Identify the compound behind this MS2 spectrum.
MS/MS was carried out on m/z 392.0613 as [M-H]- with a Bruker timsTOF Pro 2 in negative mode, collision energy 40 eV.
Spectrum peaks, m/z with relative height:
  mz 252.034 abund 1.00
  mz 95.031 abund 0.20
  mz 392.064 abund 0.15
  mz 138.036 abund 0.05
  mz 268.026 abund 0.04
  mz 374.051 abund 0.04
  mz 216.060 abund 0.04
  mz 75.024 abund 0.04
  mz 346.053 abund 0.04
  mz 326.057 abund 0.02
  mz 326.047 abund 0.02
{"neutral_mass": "393.0680", "precursor_ion": "C21H12ClFN3O2-", "fragments": "268.026 C14H7ClN3O-; 138.036 C7H5FNO-; 95.031 C6H4F-", "formula": "C21H13ClFN3O2", "rdbe": "16", "groups": "amide, benzene ring, aryl fluoride, aryl chloride", "name": "N-[5-chloro-2-(3-oxo-3,4-dihydroquinoxalin-2-yl)phenyl]-4-fluorobenzamide", "smiles": "O=C(Nc1cc(Cl)ccc1-c1nc2ccccc2[nH]c1=O)c1ccc(F)cc1"}
